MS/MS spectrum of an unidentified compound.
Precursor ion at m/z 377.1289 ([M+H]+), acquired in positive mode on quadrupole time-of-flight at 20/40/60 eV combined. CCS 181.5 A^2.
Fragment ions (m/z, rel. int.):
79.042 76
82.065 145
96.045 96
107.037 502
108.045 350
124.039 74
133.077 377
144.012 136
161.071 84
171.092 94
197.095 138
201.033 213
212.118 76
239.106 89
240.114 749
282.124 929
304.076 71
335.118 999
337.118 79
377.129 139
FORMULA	C17H20N4O4S
SMILES	CNS(=O)(=O)c1cc(C(=O)Nc2ccc3c(c2)CCN3C(C)=O)n(C)c1
